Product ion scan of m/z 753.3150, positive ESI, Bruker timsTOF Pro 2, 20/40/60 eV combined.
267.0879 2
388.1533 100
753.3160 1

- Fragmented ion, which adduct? [2M+Na]+
- From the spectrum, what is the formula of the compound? C22H23NO4
